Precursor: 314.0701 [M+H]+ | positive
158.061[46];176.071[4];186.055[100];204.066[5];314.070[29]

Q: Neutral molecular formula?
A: C16H12ClN3O2
Q: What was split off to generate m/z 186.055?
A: C5H5ClN2
Q: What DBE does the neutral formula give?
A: 12
Q: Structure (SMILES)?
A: COc1nc(C(=O)Nc2cc(Cl)ccn2)cc2ccccc12
Q: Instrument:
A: Bruker timsTOF Pro 2
Q: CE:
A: 20 eV
Q: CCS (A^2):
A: 170.2
